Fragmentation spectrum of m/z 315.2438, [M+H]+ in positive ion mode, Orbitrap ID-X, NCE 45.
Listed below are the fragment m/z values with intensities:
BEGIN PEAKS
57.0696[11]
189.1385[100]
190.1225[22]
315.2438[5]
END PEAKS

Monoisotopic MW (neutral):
314.2358
Which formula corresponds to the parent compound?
C20H30N2O
What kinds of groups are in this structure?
amide, pyridine
Any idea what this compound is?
N-{1H,2H,3H,5H,6H,7H,8H-CYCLOPENTA[B]QUINOLIN-9-YL}-2-PROPYLPENTANAMIDE
Structure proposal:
CCCC(CCC)C(=O)Nc1c2c(nc3c1CCC3)CCCC2
